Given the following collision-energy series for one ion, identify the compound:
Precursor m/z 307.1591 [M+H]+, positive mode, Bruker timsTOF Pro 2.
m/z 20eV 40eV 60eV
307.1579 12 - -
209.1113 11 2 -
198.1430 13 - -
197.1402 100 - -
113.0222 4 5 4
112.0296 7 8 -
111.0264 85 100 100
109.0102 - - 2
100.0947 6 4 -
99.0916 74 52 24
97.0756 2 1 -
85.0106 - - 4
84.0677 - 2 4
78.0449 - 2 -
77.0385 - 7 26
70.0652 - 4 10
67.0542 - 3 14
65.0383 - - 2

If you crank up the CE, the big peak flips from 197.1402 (C9H17N4O+) to 111.0264 (C6H7S+).
Elemental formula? C15H22N4OS
SMILES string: CCc1nnc(CN2CCN(C(C)c3ccsc3)CC2)o1
